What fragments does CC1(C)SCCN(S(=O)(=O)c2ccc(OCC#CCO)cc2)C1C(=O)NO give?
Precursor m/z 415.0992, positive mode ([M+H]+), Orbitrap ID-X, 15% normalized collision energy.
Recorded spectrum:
Low (0-5%): m/z 130.0681 [C6H12NS+], 415.0992 [C17H23N2O6S2+], 209.0264 [C10H9O3S+], 133.0643 [C9H9O+], 229.0967
Mid (5-30%): m/z 135.0800 [C9H11O+]
High (30-100%): m/z 119.0850 [C9H11+], 129.0602 [C6H11NS+], 354.0826 [C16H20NO4S2+]
